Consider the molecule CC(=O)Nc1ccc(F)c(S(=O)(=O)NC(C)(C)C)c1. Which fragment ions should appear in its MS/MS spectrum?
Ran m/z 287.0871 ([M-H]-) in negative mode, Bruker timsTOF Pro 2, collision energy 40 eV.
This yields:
132.0452,100
136.0205,73
151.0435,68
152.0517,61
110.0416,36
187.0881,28
109.0336,27
245.0773,23
136.0434,18
207.0939,16
165.0832,14
172.9949,12
145.0764,11
90.0355,10
144.0687,9
82.0300,8
